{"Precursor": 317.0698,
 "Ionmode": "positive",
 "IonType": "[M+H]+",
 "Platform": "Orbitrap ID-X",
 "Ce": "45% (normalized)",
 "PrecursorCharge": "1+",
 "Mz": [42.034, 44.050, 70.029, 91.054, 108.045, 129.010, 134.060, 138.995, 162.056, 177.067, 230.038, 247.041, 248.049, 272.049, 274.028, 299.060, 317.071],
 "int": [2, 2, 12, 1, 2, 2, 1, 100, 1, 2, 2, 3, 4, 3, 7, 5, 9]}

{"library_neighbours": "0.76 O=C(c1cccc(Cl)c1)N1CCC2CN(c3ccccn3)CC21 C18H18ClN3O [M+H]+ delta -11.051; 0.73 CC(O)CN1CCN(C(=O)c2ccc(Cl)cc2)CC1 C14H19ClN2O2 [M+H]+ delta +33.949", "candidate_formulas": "C13H14ClFN2O4 (-0.3 ppm), C15H18Cl2O3 (-2.5 ppm), C16H13ClN2O3 (+3.3 ppm); 34 CHNOPSFCl formulas within 5 ppm", "formula": "C16H13ClN2O3", "fragments": "299.060 C16H12ClN2O2+, 274.028 C14H9ClNO3+, 272.049 C15H11ClNO2+, 248.049 C13H11ClNO2+, 138.995 C7H4ClO+, 70.029 C3H4NO+", "neutral_losses": "H2O (water) to 299.060; CH3NO (formamide (or NH3 + CO)) to 272.049", "smiles": "O=C(Nc1ccc2c(c1)C(=O)NCCO2)c1cccc(Cl)c1"}
